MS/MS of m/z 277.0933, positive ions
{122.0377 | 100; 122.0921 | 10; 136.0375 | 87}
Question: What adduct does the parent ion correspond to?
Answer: [M+H]+
Question: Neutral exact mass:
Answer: 276.0859
Question: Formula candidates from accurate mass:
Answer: C12H12N4O4 (+0.6 ppm), C10H14F2N4OS (+1.4 ppm), C8H16F3N2O3P (+3.5 ppm), C10H17FN4S2 (-6.7 ppm), C10H9FN8O (-8.4 ppm); 31 CHNOPSFCl formulas within 10 ppm
Question: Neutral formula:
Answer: C12H12N4O4
Question: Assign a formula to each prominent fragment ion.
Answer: 136.0375 C7H6NO2+
Question: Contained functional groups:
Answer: carboxylic acid; amide; pyrazole
Question: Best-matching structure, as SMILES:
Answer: N(C(=O)c1cc(C2CC2)on1)c1cnn(CC(=O)O)c1
Question: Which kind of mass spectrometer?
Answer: Bruker timsTOF Pro 2
Question: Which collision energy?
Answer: 60 eV
Question: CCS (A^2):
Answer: 169.7
